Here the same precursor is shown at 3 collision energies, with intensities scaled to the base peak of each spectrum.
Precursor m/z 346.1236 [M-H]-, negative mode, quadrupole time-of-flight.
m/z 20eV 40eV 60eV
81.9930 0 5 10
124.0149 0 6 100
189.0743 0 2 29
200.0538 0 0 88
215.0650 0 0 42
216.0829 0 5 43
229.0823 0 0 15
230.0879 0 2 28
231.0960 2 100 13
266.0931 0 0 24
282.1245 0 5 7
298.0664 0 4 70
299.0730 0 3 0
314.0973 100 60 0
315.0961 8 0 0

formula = C17H21N3O3S
name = methyl N-({[4-(4-tert-butylphenyl)-1,3-thiazol-2-yl]carbamoyl}methyl)carbamate
smiles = COC(=O)NCC(=O)Nc1nc(-c2ccc(C(C)(C)C)cc2)cs1
